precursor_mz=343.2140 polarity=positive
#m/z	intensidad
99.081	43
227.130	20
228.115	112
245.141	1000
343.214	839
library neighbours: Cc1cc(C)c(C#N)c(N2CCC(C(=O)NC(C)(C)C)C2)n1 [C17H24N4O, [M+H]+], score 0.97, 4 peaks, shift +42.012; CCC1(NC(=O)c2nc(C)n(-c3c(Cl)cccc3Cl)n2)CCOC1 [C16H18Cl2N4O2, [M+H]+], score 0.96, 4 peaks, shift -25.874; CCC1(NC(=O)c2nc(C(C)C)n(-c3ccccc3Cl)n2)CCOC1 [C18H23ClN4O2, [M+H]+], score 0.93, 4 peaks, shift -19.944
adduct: [M+H]+
candidate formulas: C19H26N4O2 (+3.4 ppm), C14H32FN2O4P (-4.8 ppm), C14H24F2N8 (-7.2 ppm), C12H23FN10O (+7.9 ppm); 32 CHNOPSFCl formulas within 10 ppm
formula: C19H26N4O2
groups: amide; benzene ring
smiles: Cc1nc(C(=O)NC2(C)CCCOC2)nn1-c1ccccc1C(C)C
instrument: Bruker timsTOF Pro 2
collision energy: 20 eV
ccs: 188.5
